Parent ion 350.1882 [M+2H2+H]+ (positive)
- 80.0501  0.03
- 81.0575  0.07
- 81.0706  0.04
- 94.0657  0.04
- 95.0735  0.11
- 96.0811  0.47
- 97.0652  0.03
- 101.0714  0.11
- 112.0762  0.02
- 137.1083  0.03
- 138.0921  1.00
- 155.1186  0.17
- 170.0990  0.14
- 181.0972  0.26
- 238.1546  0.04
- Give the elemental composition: C18H23N3O2S
- Major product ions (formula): 181.0972 C9H13N2O2+; 138.0921 C8H12NO+; 96.0811 C6H10N+
- Groups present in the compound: amide, benzene ring, piperidine, thiazole
- Identify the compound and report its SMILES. CC(C)C(=O)NCC1CCCN(C(=O)c2ccc3ncsc3c2)C1
- What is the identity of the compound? N-{[1-(1,3-benzothiazole-6-carbonyl)piperidin-3-yl]methyl}-2-methylpropanamide
- Which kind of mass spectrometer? Bruker timsTOF Pro 2
- Which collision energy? 40 eV
- CCS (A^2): 178.4
